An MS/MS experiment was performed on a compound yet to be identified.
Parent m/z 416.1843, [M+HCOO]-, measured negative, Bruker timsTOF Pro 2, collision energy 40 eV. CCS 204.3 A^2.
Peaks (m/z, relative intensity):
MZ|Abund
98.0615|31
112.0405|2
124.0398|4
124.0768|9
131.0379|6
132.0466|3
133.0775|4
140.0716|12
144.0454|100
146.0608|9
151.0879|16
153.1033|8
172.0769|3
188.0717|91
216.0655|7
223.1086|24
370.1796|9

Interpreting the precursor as [M+HCOO]- gives M = 416.1843 - 44.9982, i.e. 371.1861 Da.
formula_candidates=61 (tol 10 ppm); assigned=C20H25N3O4; error=+4.3 ppm; rdbe=10
Observed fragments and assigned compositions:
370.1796 C20H24N3O4-, loss of formic acid from the adduct (CH2O2)
223.1086 C11H15N2O3-, loss of C10H11NO3
188.0717 C11H10NO2-, loss of C10H16N2O4
151.0879 C8H11N2O-, loss of C13H15NO5
146.0608 C9H8NO-, loss of C12H18N2O5
144.0454 C9H6NO-, loss of C12H20N2O5
140.0716 C7H10NO2-, loss of C14H16N2O4
124.0768 C7H10NO-, loss of C14H16N2O5
98.0615 C5H8NO-, loss of C16H18N2O5
Correct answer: CC(O)(CN1Cc2ccccc2C1=O)C(=O)N1CC(NC(=O)C2CCC2)C1 with formula C20H25N3O4
